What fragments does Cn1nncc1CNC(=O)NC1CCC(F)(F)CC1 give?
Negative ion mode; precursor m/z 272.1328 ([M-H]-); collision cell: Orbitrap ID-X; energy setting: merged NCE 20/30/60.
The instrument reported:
(272.1338, 100) [C11H16F2N5O-] (252.1272, 75) [C11H15FN5O-] (154.0733, 64) [C5H8N5O-] (54.0344, 62) [C3H4N-] (82.0407, 32) [C3H4N3-] (41.9981, 26) [CNO-] (189.0845, 12) [C8H11F2N2O-] (169.0781, 10) [C8H10FN2O-] (140.0512, 7) [C7H7FNO-] (120.0309, 4) [C4H2N5-] (52.0188, 4) [C3H2N-] (132.0629, 3) [C6H8F2N-] (131.0741, 2) (135.0544, 2) [C5H5N5-] (94.0661, 2) [C6H8N-]
